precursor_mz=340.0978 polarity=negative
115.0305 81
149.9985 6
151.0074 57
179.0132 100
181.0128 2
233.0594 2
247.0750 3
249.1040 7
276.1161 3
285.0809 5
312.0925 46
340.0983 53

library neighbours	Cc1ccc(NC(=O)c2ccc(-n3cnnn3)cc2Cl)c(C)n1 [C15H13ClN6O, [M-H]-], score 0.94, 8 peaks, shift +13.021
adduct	[M-H]-
neutral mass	341.1043
formula	C17H16ClN5O
fragments	179.0132 C7H4ClN4-
smiles	c1ccc(CCC)c(NC(=O)c2ccc(-n3cnnn3)cc2Cl)c1
instrument	Bruker timsTOF Pro 2
collision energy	20 eV
ccs	182.1
